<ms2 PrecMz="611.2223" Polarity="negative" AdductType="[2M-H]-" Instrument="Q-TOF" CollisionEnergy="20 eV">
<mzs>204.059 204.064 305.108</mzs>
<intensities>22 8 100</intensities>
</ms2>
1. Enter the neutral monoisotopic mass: 306.1150
2. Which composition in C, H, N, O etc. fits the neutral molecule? C14H18N4O2S
